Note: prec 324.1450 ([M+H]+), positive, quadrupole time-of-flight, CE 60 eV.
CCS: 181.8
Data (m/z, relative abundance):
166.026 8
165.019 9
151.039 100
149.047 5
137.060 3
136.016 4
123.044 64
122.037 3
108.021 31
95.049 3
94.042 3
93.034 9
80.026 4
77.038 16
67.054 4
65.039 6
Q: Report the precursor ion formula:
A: C16H22NO6+
Q: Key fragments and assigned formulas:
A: 165.019 C8H5O4+; 151.039 C8H7O3+; 123.044 C7H7O2+; 93.034 C6H5O+; 77.038 C6H5+
Q: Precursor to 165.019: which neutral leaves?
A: C8H17NO2
Q: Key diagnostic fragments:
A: 77.038 = phenyl
Q: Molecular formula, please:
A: C16H21NO6
Q: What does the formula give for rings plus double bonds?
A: 7
Q: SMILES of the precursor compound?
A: CNC(=O)COc1ccc(C(=O)OCC2(C)COC2)cc1OC
